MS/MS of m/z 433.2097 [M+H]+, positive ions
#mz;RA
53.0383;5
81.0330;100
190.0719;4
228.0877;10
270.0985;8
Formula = C22H24N8O2
Fragments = 270.0985 C13H12N5O2+, 228.0877 C11H10N5O+, 81.0330 C5H5O+
Smiles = O=C(CCc1nnc2ccc(NCc3ccco3)nn12)N1CCN(c2ccccn2)CC1
Instrument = Orbitrap ID-X
Collision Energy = NCE 60
